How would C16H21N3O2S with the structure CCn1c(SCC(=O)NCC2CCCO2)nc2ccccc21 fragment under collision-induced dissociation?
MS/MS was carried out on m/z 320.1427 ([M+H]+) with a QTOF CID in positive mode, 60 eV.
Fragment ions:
119.061 (100%)
132.068 (15%)
150.025 (30%)
157.076 (32%)
158.084 (14%)
163.033 (54%)
177.049 (30%)
191.064 (27%)
CCS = 179.0
